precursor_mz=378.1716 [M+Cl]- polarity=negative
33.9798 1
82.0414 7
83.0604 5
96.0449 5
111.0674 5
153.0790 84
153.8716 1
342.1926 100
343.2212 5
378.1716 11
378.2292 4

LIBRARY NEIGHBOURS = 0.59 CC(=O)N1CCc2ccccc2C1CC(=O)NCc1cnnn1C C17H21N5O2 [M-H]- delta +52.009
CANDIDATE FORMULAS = C12H31Cl2N7 (+1.2 ppm), C18H25N5O2 (+4.0 ppm), C10H29N7O4S (+5.9 ppm), C11H30FN7S2 (+9.9 ppm); 27 CHNOPSFCl formulas within 10 ppm
FORMULA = C18H25N5O2
FRAGMENTS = 342.1926 C18H24N5O2-, 153.0790 C6H9N4O-, 111.0674 C4H7N4-, 96.0449 C5H6NO-, 82.0414 C3H4N3-
SMILES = Cn1nncc1CNC(=O)CC1(O)CCCN(Cc2ccccc2)C1
INSTRUMENT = Bruker timsTOF Pro 2
COLLISION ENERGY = stepped 20/40/60 eV
CCS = 189.9
